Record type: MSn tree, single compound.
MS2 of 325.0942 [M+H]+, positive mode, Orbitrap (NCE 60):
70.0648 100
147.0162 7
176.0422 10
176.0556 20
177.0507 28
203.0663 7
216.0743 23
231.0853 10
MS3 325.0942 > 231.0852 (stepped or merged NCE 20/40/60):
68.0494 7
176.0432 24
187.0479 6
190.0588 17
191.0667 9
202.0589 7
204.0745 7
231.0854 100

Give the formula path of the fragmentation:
C11H16F3N4O2S+ -(C2H6O2S)-> C9H10F3N4+
Formula	C11H15F3N4O2S
Smiles	n1cnc(C(F)(F)F)cc1N1CCC(N(C)S(C)(=O)=O)C1
Name	N-methyl-N-{1-[6-(trifluoromethyl)pyrimidin-4-yl]pyrrolidin-3-yl}methanesulfonamide
